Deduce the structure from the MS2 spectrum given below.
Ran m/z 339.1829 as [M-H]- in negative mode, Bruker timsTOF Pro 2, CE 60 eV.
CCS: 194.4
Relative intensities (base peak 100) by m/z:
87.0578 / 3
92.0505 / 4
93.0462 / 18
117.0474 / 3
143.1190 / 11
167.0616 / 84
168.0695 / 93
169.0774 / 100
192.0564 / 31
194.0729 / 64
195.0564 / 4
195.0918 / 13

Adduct [M-H]- -> M = 339.1829 + 1.0073 = 340.1902 Da
There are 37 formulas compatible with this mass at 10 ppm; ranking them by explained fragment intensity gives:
C19H24N4O2 +0.7 ppm, 95%
C15H20N10 +8.6 ppm, 92%
C9H22F2N10O2 +1.9 ppm, 78%
C10H26FN8O2P +0.4 ppm, 74%
Selected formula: C19H24N4O2 (error +0.7 ppm, RDBE 10).
Working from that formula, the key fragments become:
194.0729 C12H8N3-, loss of C7H15NO2
192.0564 C12H6N3-, loss of C7H17NO2
169.0774 C11H9N2-, loss of C8H14N2O2
168.0695 C11H8N2-, loss of C8H15N2O2
167.0616 C11H7N2-, loss of C8H16N2O2
Pieces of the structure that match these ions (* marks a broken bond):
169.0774 *c1ccc(Nc2ccncc2)cc1
168.0695 *c1ccc(Nc2ccncc2)cc1
167.0616 *c1ccc(Nc2ccncc2)cc1
Assigned: N-(butan-2-yl)-2-({4-[(pyridin-4-yl)amino]phenyl}formamido)propanamide / C19H24N4O2 / c1(Nc2ccc(C(=O)NC(C)C(=O)NC(C)CC)cc2)ccncc1
